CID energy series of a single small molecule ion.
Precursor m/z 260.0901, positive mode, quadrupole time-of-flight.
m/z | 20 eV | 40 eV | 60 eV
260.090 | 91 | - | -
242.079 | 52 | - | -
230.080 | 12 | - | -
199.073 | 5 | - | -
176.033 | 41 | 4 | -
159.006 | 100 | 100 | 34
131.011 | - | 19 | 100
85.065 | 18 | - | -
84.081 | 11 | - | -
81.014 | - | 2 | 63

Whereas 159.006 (C7H2F3O+) is the most intense fragment under gentle conditions, 131.011 (C6H2F3+) prevails under harsh ones.
{"adduct": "[M+H]+", "fragments": "242.079 C12H11F3NO+, 230.080 C11H11F3NO+, 176.033 C7H5F3NO+, 159.006 C7H2F3O+, 131.011 C6H2F3+, 85.065 C5H9O+, 84.081 C5H10N+", "formula": "C12H12F3NO2", "name": "2,3,6-trifluoro-N-(2-methyloxolan-3-yl)benzamide", "smiles": "CC1OCCC1NC(=O)c1c(F)ccc(F)c1F"}
